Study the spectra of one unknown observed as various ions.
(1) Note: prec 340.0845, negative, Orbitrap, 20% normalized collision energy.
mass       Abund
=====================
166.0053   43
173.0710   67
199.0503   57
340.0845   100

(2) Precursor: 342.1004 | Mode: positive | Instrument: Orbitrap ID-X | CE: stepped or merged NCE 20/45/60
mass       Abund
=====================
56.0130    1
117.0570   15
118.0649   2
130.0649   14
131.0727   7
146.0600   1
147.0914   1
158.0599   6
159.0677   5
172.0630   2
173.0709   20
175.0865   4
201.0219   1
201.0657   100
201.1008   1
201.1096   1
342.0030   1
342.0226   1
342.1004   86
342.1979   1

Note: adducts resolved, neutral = 341.0918 from 340.0845 as [M-H]-; 341.0931 from 342.1004 as [M+H]+.
Question: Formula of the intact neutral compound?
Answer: C18H16ClN3O2
Question: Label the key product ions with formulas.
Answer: from the [M+H]+ precursor, 201.0657 C11H9N2O2+; 173.0709 C10H9N2O+; 131.0727 C9H9N+; 130.0649 C9H8N+; 117.0570 C8H7N+
Question: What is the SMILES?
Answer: c1cc(CNC(=O)NCc2ccc(-c3ccoc3)nc2)ccc1Cl
